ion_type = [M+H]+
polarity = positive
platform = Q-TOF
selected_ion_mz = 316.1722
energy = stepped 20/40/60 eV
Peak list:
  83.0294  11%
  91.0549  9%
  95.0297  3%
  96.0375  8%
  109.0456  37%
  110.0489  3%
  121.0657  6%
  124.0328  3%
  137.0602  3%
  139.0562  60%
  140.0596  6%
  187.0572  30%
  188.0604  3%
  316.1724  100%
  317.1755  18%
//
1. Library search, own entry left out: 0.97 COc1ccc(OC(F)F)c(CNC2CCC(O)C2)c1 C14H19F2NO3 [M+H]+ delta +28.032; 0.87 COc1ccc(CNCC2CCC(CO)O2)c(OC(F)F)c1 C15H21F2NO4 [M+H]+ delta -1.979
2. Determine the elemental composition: C16H23F2NO3
3. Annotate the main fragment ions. 187.0572 C9H9F2O2+
4. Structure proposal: COc1ccc(OC(F)F)c(CN2CCCC(C)(CO)C2)c1
